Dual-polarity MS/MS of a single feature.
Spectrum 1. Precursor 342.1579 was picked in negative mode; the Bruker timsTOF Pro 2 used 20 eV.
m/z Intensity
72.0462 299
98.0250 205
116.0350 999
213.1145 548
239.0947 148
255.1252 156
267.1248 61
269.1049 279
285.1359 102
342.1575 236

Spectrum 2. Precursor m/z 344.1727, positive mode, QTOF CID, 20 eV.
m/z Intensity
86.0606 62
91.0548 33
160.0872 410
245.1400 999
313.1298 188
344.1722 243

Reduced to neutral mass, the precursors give 343.1652 from 342.1579 as [M-H]-; 343.1654 from 344.1727 as [M+H]+.
Which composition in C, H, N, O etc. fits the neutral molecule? C17H21N5O3
Note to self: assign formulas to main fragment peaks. from the [M-H]- precursor, 269.1049 C14H13N4O2-; 255.1252 C14H15N4O-; 213.1145 C12H13N4-; 98.0250 C4H4NO2-; 72.0462 C3H6NO-
Common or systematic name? 3-[3-(1-benzyl-1H-1,2,4-triazol-5-yl)morpholin-4-yl]-N-methyl-3-oxopropanamide
Compound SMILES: CNC(=O)CC(=O)N1CCOCC1c1ncnn1Cc1ccccc1
